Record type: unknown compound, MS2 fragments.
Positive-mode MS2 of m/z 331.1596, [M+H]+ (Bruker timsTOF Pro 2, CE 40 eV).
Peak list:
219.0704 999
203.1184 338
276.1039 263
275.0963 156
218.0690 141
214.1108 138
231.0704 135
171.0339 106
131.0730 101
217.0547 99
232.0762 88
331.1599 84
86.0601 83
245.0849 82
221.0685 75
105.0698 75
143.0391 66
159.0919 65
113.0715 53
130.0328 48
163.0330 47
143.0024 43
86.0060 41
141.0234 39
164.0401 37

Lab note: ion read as [M+H]+, so M = 331.1596 - 1.0073 = 330.1523 Da.
The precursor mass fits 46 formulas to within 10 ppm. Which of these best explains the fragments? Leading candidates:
C17H22N4OS +2.7 ppm, 91%
C14H20F2N4O3 +6.0 ppm, 83%
C10H19FN10S +7.4 ppm, 80%
best_formula=C17H22N4OS ppm_error=+2.7 rdbe=9
Explained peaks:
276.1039 C13H16N4OS+, loss of C4H7
275.0963 C13H15N4OS+, loss of C4H8
245.0849 C12H13N4S+, loss of C5H10O
231.0704 C11H11N4S+, loss of C6H12O
219.0704 C10H11N4S+, loss of C7H12O
217.0547 C10H9N4S+, loss of C7H14O
86.0601 C4H8NO+, loss of C13H15N3S
Putative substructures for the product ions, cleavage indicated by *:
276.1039 *Sc1nnc(N2CCOCC2)n1-c1cccc(C)c1
275.0963 *Sc1nnc(N2CCOCC2)n1-c1cccc(C)c1
86.0601 *N1CCOCC1
What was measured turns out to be C=C(C)CSc1nnc(N2CCOCC2)n1-c1cccc(C)c1, i.e. C17H22N4OS.
